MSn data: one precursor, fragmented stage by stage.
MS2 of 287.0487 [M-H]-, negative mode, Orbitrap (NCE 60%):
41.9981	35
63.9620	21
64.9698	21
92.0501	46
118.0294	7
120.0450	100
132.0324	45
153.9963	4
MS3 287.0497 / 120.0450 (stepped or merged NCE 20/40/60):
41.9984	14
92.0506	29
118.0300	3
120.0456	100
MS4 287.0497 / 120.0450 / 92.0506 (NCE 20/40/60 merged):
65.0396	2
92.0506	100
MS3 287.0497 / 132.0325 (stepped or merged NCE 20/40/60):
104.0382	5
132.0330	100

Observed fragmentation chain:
C14H11N2O3S-, minus C7H5NO2S gives C7H6NO-, minus CO gives C6H6N-
C14H11N2O3S-, minus C7H7O2S gives C7H4N2O-
Formula	C14H12N2O3S
Smiles	c1ccccc1CN1C(=O)Nc2ccccc2S1(=O)=O
Name	2-benzyl-2H-1,2,4-benzothiadiazin-3(4H)-one 1,1-dioxide
